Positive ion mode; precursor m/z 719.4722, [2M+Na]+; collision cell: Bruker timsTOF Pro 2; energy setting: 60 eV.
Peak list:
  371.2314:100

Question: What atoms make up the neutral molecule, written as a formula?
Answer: C20H32N2O3
Question: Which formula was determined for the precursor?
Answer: C40H64N4NaO6+
